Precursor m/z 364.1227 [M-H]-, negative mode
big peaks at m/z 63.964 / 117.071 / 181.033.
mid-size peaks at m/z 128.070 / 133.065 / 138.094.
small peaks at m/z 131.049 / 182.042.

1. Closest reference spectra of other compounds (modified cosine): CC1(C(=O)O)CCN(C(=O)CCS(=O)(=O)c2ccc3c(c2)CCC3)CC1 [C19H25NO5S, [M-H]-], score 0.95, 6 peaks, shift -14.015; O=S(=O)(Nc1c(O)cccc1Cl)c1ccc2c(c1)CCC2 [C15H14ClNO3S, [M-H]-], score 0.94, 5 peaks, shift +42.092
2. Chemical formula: C18H23NO5S
3. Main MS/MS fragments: 181.033 C9H9O2S-, 138.094 C8H12NO-, 128.070 C6H10NO2-, 117.071 C9H9-, 63.964 O2S-
4. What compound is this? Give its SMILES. C(CS(=O)(=O)c1ccc2c(c1)CCC2)C(=O)N1CCCC(C(=O)O)C1
5. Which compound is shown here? 1-[3-(2,3-dihydro-1H-indene-5-sulfonyl)propanoyl]piperidine-3-carboxylic acid
6. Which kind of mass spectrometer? Bruker timsTOF Pro 2
7. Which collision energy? 60 eV
8. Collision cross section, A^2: 179.8
